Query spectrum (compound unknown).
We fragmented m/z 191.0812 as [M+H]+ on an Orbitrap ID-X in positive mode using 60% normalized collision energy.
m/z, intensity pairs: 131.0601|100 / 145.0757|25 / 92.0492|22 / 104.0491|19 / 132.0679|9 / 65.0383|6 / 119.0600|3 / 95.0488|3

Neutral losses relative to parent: CH2O2 (formic acid (or H2O + CO)) to 145.0757; C2H4O2 (acetic acid) to 131.0601
Write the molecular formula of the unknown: C10H10N2O2
Molecular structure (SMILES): O=C(O)CCc1nc2ccccc2[nH]1
So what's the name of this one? Procodazole
